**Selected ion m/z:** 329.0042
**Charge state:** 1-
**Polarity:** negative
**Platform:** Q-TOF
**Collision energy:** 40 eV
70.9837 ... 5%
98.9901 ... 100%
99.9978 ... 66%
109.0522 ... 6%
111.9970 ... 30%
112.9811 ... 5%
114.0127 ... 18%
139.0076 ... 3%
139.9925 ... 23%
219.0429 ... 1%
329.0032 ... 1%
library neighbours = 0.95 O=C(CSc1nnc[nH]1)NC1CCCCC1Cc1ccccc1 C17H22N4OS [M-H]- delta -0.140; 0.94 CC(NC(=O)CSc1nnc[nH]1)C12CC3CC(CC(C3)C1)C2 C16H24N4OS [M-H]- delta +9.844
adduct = [M-H]-
candidate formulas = C12H12Cl2N4OS (+1.8 ppm), C10H14Cl2FN2O3P (+3.5 ppm), C16H8FO5P (+6.5 ppm), C10H10N4O5S2 (+6.7 ppm); 115 CHNOPSFCl formulas within 10 ppm
formula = C12H12Cl2N4OS
precursor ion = C12H11Cl2N4OS-
smiles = CC(NC(=O)CSc1nnc[nH]1)c1ccc(Cl)cc1Cl
name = N-[1-(2,4-dichlorophenyl)ethyl]-2-(4H-1,2,4-triazol-3-ylsulfanyl)acetamide
